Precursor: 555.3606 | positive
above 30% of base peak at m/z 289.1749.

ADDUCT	[2M+Na]+
FORMULA	C12H22N6O
PRECURSOR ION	C24H44N12NaO2+
INSTRUMENT	Bruker timsTOF Pro 2
COLLISION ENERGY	20 eV
CCS	258.7
